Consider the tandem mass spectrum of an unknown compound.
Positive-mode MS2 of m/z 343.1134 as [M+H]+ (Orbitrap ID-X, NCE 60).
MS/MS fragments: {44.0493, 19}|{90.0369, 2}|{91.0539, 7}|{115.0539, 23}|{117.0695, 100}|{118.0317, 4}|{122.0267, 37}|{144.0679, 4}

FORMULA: C15H22N2O3S2
SMILES: CN(CC(=O)N1CCSC(c2ccccc2)CC1)S(C)(=O)=O
